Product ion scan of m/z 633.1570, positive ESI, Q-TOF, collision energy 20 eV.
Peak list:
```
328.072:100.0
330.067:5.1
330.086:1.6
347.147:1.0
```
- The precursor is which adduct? [2M+Na]+
- Which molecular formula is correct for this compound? C14H15N3O3S
- PRECURSOR_FORMULA: C28H30N6NaO6S2+
- How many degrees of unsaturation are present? 9
